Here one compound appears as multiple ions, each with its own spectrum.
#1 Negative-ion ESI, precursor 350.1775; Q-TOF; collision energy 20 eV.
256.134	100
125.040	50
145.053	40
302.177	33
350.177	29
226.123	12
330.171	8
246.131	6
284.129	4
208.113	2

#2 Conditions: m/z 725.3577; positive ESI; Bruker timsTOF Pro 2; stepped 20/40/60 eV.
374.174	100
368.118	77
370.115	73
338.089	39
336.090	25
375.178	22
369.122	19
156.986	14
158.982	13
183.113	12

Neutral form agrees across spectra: 351.1848 from 350.1775 as [M-H]-, 351.1842 from 725.3577 as [2M+Na]+.
- Top-ranked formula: C19H26FNO4
- Interpreted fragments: from the [2M+Na]+ precursor, 374.174 C19H26FNNaO4+
- Give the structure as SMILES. CCOC1CC(NC(=O)COc2cc(C)ccc2F)C12CCOCC2
